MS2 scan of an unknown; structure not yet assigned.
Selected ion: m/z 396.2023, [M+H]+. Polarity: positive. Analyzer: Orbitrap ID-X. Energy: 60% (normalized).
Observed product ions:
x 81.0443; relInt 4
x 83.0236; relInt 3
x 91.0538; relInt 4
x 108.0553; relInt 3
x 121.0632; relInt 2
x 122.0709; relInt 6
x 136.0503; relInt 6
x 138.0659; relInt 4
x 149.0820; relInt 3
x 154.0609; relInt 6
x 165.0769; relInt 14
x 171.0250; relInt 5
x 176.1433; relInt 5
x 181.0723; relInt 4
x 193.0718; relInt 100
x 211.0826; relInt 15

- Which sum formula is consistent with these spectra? C21H25N5O3
- Substructure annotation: amide; benzene ring; piperidine; imidazole; pyrimidine
- Structure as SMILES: Cn1cnc2c1c(=O)n(CC(=O)N1CCCCC1Cc1ccccc1)c(=O)n2C
